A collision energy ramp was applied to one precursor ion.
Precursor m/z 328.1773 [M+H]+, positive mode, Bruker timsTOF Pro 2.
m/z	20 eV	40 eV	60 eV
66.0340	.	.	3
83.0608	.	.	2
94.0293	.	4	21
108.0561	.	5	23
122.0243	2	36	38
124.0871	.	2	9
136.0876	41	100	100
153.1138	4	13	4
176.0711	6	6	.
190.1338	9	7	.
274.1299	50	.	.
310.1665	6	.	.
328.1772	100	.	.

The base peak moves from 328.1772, C17H22N5O2+, at the lowest energy to 136.0876, C7H10N3+, at the highest.
FRAGMENTS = 274.1299 C13H16N5O2+; 153.1138 C7H13N4+; 136.0876 C7H10N3+; 122.0243 C6H4NO2+; 108.0561 C5H6N3+; 94.0293 C5H4NO+
FORMULA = C17H21N5O2
SMILES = O=C(NCCc1nnc2n1CCC2)c1ccc(OCC2CC2)nc1
NAME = 6-(cyclopropylmethoxy)-N-(2-{5H,6H,7H-pyrrolo[2,1-c][1,2,4]triazol-3-yl}ethyl)pyridine-3-carboxamide
